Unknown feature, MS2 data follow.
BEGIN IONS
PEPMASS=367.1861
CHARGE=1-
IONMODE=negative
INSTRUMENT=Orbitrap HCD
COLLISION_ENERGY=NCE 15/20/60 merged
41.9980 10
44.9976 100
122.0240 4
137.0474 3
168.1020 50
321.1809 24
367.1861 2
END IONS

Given [M+HCOO]-, one obtains M = 367.1861 - 44.9982 = 322.1879 Da.
Accurate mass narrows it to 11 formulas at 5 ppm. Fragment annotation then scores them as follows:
C18H27FN2S 0.0 ppm, 87%
C10H23FN8O3 +0.6 ppm, 85%
C13H22N8O2 +4.1 ppm, 87%
C17H26N2O4 -4.2 ppm, 100%
Assigned: C17H26N2O4; ppm error -4.2; rings + double bonds 6.
Diagnostic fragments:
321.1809 C17H25N2O4-, loss of formic acid from the adduct (CH2O2)
168.1020 C9H14NO2-, loss of C9H13NO4
41.9980 CNO-, loss of C17H27NO5; cyanate
Suggested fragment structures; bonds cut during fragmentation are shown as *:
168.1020 *C(=O)NCC(O)C1CCCCC1
The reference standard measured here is 1-(2-cyclohexyl-2-hydroxyethyl)-3-(2,4-dimethoxyphenyl)urea, C17H26N2O4, COc1ccc(NC(=O)NCC(O)C2CCCCC2)c(OC)c1.
